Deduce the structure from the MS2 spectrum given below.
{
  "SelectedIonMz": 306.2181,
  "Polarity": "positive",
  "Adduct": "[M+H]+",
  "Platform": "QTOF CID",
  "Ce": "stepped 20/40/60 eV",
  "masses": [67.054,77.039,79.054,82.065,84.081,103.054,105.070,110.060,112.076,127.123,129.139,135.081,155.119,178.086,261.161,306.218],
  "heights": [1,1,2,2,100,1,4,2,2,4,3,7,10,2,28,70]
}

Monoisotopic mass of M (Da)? 305.2103. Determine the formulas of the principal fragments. 261.161 C15H21N2O2+, 155.119 C8H15N2O+, 84.081 C5H10N+. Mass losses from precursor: C2H7N (dimethylamine or ethylamine) to 261.161. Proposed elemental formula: C17H27N3O2. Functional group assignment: methoxy; tertiary amine; urea; benzene ring; piperidine. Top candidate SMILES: COc1ccccc1CCNC(=O)N1CCCC(N(C)C)C1.
